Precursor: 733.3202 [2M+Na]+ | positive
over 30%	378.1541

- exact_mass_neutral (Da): 355.1644
- State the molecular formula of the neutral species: C18H21N5O3
- MS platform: Bruker timsTOF Pro 2
- Energy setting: 20 eV
- CCS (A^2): 266.2
